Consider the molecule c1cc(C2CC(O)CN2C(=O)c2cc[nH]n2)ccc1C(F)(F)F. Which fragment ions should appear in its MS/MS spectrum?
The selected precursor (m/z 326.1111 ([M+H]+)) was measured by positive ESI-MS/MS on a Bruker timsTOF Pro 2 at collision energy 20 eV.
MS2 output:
moz 95.0244, intensity 88, annotation C4H3N2O+
moz 112.0510, intensity 14, annotation C4H6N3O+
moz 154.0615, intensity 100, annotation C6H8N3O2+
moz 214.0844, intensity 38, annotation C11H11F3N+
moz 288.0946, intensity 16, annotation C15H12F2N3O+
moz 308.1010, intensity 82, annotation C15H13F3N3O+
moz 326.1117, intensity 20, annotation C15H15F3N3O2+
Collision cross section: 171.9
